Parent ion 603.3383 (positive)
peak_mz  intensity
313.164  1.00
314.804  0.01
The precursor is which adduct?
[2M+Na]+
Formula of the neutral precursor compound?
C15H22N4O2
Assign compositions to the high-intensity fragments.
313.164 C15H22N4NaO2+
MS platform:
Bruker timsTOF Pro 2
Collision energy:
40 eV
Collision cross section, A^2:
244.8
